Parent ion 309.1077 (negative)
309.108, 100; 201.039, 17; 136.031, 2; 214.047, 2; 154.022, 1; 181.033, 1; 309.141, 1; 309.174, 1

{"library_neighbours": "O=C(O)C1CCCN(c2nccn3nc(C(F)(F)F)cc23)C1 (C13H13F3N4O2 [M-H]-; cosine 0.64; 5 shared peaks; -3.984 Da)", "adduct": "[M-H]-", "neutral_mass": "310.1154", "candidate_formulas": "C13H13F3N6 (-1.3 ppm), C17H23ClOS (-2.7 ppm), C12H17F3N2O4 (+3.0 ppm); 21 CHNOPSFCl formulas within 5 ppm", "formula": "C13H13F3N6", "precursor_ion": "C13H12F3N6-", "fragments": "201.039 C7H4F3N4-", "smiles": "Cn1cc(CCNc2nccn3nc(C(F)(F)F)cc23)cn1", "instrument": "Orbitrap ID-X", "collision_energy": "stepped or merged NCE 20/45/60"}
